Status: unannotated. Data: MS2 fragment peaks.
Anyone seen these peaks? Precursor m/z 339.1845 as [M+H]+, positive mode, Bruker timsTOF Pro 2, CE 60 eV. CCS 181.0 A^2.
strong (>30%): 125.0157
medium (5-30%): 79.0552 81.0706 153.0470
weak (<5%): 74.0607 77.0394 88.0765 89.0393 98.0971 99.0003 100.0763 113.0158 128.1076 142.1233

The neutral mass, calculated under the [M+H]+ assumption, is 339.1845 - 1.0073 = 338.1772 Da.
Formula: C18H27ClN2O2, +3.3 ppm, RDBE 6 (one of 37 candidates at 10 ppm).
Fragment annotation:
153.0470 C9H10Cl+, loss of C9H18N2O2
142.1233 C8H16NO+, loss of C10H12ClNO
125.0157 C7H6Cl+, loss of C11H22N2O2; chlorobenzyl
88.0765 C4H10NO+, loss of C14H18ClNO
81.0706 C6H9+, loss of C12H19ClN2O2
79.0552 C6H7+, loss of C12H21ClN2O2
Which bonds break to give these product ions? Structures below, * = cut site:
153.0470 *C(C)(C)c1cccc(Cl)c1
142.1233 *CC1CCCCN1CCO
88.0765 *CCN(*)CCO
79.0552 *c1cccc(*)c1
Identified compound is 2-(3-chlorophenyl)-N-{[1-(2-hydroxyethyl)piperidin-2-yl]methyl}-2-methylpropanamide; C18H27ClN2O2; CC(C)(C(=O)NCC1CCCCN1CCO)c1cccc(Cl)c1
